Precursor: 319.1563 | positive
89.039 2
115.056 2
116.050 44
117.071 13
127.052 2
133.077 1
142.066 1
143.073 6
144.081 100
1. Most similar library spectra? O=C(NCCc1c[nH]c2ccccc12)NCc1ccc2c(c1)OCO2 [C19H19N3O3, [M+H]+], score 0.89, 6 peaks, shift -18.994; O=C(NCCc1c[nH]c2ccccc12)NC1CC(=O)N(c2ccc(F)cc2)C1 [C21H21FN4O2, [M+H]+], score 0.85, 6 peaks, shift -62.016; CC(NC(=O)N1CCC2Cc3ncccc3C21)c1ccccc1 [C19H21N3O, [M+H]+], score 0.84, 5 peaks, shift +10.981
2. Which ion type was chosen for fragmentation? [M+H]+
3. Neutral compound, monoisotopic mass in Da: 318.1481
4. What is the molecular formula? C19H18N4O
5. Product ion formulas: 144.081 C10H10N+; 143.073 C10H9N+; 116.050 C8H6N+
6. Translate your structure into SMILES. N#Cc1ccc(CNC(=O)NCCc2cccc3[nH]ccc23)cc1
7. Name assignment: 1-[(4-cyanophenyl)methyl]-3-[2-(1H-indol-4-yl)ethyl]urea
8. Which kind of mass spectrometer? Bruker timsTOF Pro 2
9. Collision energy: 40 eV
10. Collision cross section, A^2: 176.2
